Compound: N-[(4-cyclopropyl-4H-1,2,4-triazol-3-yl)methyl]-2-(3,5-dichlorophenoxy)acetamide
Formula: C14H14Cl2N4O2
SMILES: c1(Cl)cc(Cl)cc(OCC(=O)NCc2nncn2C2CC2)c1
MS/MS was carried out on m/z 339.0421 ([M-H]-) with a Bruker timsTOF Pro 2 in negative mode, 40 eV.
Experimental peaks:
160.956 <1000>
124.980 <80>
81.046 <76>
159.972 <58>
241.005 <34>
Collision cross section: 174.9
